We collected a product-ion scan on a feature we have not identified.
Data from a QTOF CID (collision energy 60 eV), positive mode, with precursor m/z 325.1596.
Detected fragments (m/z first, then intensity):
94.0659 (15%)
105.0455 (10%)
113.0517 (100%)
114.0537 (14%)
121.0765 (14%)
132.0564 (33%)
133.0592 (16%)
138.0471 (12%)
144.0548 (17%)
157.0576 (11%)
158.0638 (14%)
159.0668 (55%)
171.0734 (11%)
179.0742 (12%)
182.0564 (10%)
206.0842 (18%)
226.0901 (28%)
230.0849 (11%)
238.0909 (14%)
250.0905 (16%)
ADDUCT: [M+H]+
NEUTRAL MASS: 324.1510
PRECURSOR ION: C14H19F2N6O+
FRAGMENTS: 250.0905 C11H10F2N5+, 238.0909 C10H10F2N5+, 226.0901 C9H10F2N5+, 159.0668 C8H7N4+, 144.0548 C8H6N3+
FORMULA: C14H18F2N6O
GROUPS: amide; aniline nitrogen; pyrazole; pyrimidine
SMILES: FC(F)c1cc(C)nn1-c1cc(NC(C(N)=O)C(C)C)ncn1
